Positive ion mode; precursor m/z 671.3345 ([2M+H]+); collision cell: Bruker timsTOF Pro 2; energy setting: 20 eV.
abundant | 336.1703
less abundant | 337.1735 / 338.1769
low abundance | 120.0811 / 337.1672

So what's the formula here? C20H21N3O2
Identify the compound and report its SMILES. NC(=O)c1ccc(C(=O)N2CC3(CCN3Cc3ccccc3)C2)cc1
